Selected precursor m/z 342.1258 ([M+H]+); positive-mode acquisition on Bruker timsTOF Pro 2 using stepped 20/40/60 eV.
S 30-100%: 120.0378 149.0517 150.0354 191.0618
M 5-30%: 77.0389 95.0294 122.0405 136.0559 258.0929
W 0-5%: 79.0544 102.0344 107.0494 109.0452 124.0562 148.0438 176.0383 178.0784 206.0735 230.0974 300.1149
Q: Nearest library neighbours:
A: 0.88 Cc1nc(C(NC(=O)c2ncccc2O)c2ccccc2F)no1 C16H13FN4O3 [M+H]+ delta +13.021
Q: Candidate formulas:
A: C18H16FN3O3 (+2.8 ppm), C10H15N9O5 (-3.2 ppm), C9H21FN7O2PS (-4.1 ppm), C16H24NO3PS (-8.6 ppm), C16H16ClN7 (+8.7 ppm); 65 CHNOPSFCl formulas within 10 ppm
Q: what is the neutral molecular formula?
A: C18H16FN3O3
Q: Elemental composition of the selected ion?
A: C18H17FN3O3+
Q: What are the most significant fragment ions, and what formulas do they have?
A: 258.0929 C15H13FNO2+; 191.0618 C10H8FN2O+; 150.0354 C8H5FNO+; 149.0517 C8H6FN2+; 122.0405 C7H5FN+
Q: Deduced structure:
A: Cc1nc(C(NC(=O)COc2ccccc2)c2ccccc2F)no1
Q: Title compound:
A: N-[(2-fluorophenyl)(5-methyl-1,2,4-oxadiazol-3-yl)methyl]-2-phenoxyacetamide
